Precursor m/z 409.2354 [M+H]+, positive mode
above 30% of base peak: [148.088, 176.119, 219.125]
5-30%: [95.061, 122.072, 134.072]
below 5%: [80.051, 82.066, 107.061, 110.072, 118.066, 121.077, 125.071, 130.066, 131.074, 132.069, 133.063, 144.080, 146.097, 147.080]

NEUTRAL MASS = 408.2274
FORMULA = C22H28N6O2
SMILES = Cc1ccc(N2CCCC(NC(=O)C(=O)N3CCC(c4ccncc4)CC3)C2)nn1
INSTRUMENT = Bruker timsTOF Pro 2
COLLISION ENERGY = 60 eV
CCS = 189.8
